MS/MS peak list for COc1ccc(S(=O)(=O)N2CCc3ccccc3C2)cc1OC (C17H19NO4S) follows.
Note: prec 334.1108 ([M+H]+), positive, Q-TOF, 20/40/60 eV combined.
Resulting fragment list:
**Intense (above 30% of base peak)** 201.023 [C8H9O4S+]; 153.056; 137.060 [C8H9O2+]; 132.082 [C9H10N+]; 77.039 [C6H5+]
**Moderate (5-30%)** 334.112 [C17H20NO4S+]; 122.037 [C7H6O2+]; 94.042 [C6H6O+]
Ion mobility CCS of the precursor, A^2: 176.1
